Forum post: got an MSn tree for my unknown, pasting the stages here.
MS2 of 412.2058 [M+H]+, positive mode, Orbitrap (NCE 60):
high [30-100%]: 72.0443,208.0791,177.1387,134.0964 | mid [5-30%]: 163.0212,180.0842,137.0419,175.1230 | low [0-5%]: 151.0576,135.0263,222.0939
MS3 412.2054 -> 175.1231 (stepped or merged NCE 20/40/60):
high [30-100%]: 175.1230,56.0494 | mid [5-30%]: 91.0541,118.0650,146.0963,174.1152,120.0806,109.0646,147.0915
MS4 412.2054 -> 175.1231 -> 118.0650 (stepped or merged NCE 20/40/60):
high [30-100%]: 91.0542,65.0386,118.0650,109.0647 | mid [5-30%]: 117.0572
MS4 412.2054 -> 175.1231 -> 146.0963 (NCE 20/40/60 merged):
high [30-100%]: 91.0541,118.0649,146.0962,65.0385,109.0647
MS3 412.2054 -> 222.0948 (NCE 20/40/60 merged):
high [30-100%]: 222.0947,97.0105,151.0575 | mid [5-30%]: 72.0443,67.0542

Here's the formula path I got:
C23H30N3O2S+ -(C12H15NO2S)-> C11H15N2+ -(C3H7N)-> C8H8N+
C23H30N3O2S+ -(C12H15NO2S)-> C11H15N2+ -(CH3N)-> C10H12N+
C23H30N3O2S+ -(C11H14N2O)-> C12H16NOS+
{"formula": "C23H29N3O2S", "name": "N,N-DIMETHYL-5-[4-(3-METHYLPHENYL)PIPERAZINE-1-CARBONYL]-4,5,6,7-TETRAHYDRO-1-BENZOTHIOPHENE-2-CARBOXAMIDE", "smiles": "Cc1cccc(N2CCN(C(=O)C3CCc4sc(C(=O)N(C)C)cc4C3)CC2)c1"}
